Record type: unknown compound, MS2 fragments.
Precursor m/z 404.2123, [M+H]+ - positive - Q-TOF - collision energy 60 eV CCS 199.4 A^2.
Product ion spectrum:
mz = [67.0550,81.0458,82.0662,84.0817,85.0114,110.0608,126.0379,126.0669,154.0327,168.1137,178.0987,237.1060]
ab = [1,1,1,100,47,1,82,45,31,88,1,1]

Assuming [M+H]+, what neutral mass results? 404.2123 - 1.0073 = 403.2050 Da.
formula_candidates=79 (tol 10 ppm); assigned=C20H29N5O2S; error=+2.1 ppm; rdbe=9
Fragment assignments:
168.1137 C8H14N3O+, loss of C12H16N2OS
154.0327 C7H8NOS+, loss of C13H22N4O
126.0669 C5H8N3O+, loss of C15H22N2OS
126.0379 C6H8NS+, loss of C14H22N4O2
84.0817 C5H10N+, loss of C15H20N4O2S; tetrahydropyridinium (piperidine type)
Substructures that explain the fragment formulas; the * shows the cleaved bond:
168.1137 *n1ncc(N(C)C(C)C)cc1=O
154.0327 *C(=O)Cc1nc(C)sc1C
126.0669 *N(C)c1cnn(*)c(=O)c1
126.0379 *Cc1nc(C)sc1C
Spectrum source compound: Cc1nc(CC(=O)N2CCCC(n3ncc(N(C)C(C)C)cc3=O)C2)c(C)s1, C20H29N5O2S.
